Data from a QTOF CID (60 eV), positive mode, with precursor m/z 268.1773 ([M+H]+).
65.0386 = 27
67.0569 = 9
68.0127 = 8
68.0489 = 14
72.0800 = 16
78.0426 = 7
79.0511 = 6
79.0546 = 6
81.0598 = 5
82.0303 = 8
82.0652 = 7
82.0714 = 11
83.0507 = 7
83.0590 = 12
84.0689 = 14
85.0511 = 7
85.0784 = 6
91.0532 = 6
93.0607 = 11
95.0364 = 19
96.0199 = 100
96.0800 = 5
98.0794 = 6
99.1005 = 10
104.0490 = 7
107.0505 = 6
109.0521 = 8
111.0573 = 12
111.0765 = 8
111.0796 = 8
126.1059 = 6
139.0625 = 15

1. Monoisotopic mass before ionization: 267.1695
2. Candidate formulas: C12H21N5O2 (+1.9 ppm), C10H26N3O3P (-4.3 ppm), C11H26ClN3O2 (-5.0 ppm), C7H22ClN9 (+5.1 ppm), C11H25NO6 (+6.9 ppm); 6 CHNOPSFCl formulas within 10 ppm
3. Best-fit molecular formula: C12H21N5O2
4. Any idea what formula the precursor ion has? C12H22N5O2+
5. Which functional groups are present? amide, tertiary amine
6. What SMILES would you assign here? C1COC(CN(CCN(C)C)C(=O)c2c[nH]nn2)C1
